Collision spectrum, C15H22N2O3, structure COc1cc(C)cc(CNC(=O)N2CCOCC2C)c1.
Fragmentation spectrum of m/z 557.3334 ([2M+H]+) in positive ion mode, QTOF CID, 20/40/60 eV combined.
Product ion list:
MINOR (<5%):
128.071 [C6H10NO2+]; 178.087 [C10H12NO2+]
INTERMEDIATE (5-30%):
135.081 [C9H11O+]
DOMINANT (>30%):
102.092 [C5H12NO+]; 279.171 [C15H23N2O3+]
